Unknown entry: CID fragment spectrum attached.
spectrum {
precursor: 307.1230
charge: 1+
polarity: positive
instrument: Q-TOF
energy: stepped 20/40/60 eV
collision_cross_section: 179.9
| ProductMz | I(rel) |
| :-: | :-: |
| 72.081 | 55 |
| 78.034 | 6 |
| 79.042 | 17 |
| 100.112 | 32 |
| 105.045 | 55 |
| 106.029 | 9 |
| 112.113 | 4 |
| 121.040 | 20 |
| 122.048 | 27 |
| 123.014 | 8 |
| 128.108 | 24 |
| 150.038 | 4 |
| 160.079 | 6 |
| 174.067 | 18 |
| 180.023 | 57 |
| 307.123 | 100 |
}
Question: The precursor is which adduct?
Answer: [M+H]+
Question: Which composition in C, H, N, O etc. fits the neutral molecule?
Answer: C14H18N4O2S
Question: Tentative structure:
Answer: CCN(CC)C(=O)C(C)Sc1nnc(-c2ccncc2)o1
